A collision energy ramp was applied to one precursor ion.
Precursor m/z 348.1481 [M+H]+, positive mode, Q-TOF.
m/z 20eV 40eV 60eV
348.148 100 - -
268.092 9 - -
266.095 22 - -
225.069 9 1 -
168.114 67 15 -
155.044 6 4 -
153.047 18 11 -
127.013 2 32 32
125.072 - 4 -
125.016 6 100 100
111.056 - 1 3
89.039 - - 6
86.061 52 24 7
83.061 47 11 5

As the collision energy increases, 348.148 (C18H23ClN3O2+) gives way to 125.016 (C7H6Cl+) as the dominant ion.
Annotate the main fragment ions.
266.095 C14H17ClNO2+; 168.114 C8H14N3O+; 153.047 C9H10Cl+; 125.016 C7H6Cl+; 86.061 C4H8NO+; 83.061 C4H7N2+
Best-fit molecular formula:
C18H22ClN3O2
Molecule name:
3-(3-chlorophenyl)-2-methyl-1-[2-(1-methyl-1H-pyrazol-4-yl)morpholin-4-yl]propan-1-one
Best-matching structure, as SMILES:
CC(Cc1cccc(Cl)c1)C(=O)N1CCOC(c2cnn(C)c2)C1
